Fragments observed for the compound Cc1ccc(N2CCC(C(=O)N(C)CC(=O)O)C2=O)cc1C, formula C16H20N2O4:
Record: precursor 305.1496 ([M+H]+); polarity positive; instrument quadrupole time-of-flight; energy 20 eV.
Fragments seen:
188.108  43 C12H14NO+
216.102  100 C13H14NO2+
234.112  16
259.145  88 C15H19N2O2+
287.139  19 C16H19N2O3+
305.150  30 C16H21N2O4+
Ion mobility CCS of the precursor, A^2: 172.8
